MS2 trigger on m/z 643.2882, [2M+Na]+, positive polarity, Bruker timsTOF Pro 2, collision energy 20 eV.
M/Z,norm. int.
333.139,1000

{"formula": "C16H20F2N2O2"}
